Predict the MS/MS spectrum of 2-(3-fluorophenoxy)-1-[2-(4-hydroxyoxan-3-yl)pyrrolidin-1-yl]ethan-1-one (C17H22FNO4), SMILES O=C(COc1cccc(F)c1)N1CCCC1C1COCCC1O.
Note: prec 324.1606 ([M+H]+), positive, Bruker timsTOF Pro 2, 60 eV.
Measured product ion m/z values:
   peak_mz  INTENSITY
    74.017          8
    77.040         17
    79.056          7
    80.051          5
    83.074          7
    91.055         10
    95.030        100
    96.081          5
    97.046         20
    97.087          5
   108.081         13
   122.097          6
   124.112          9
   125.040         30
   136.113          8
